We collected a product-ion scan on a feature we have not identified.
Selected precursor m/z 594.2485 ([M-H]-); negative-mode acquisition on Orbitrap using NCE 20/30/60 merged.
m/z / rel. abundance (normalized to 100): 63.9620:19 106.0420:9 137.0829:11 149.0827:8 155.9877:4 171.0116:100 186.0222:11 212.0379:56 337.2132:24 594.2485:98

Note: [M-H]- assumed; M = 594.2485 + 1.0073 = 595.2558 Da.
My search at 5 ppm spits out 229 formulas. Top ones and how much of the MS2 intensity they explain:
C28H40F2N5O3PS 0.0 ppm, 100%
C29H40ClF2N5O2S -0.3 ppm, 100%
C23H42ClN7O7S +0.5 ppm, 100%
C22H42N7O8PS +0.8 ppm, 100%
C29H37N7O5S -3.2 ppm, 100%
Candidate C29H37N7O5S preferred (-3.2 ppm, RDBE 15); candidates such as C23H42ClN7O7S achieve the same coverage only with more heteroatom kinds.
Annotated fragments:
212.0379 C9H10NO3S-, loss of C20H26N6O2
186.0222 C7H8NO3S-, loss of C22H28N6O2
171.0116 C7H7O3S-, loss of C22H29N7O2
149.0827 C7H9N4-, loss of C22H27N3O5S
137.0829 C6H9N4-, loss of C23H27N3O5S
63.9620 O2S-, loss of C29H36N7O3
For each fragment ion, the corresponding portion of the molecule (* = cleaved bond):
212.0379 *CC(*)NS(=O)(=O)c1ccc(OC)cc1
186.0222 *NS(=O)(=O)c1ccc(OC)cc1
171.0116 *S(=O)(=O)c1ccc(OC)cc1
Verdict: COc1ccc(S(=O)(=O)NC(CNc2nc(C)nc(N3CCC(c4ccc5c(n4)NCCC5)CC3)c2C)C(=O)O)cc1 (formula C29H37N7O5S).
Classification: Organoheterocyclic compounds > Diazanaphthalenes
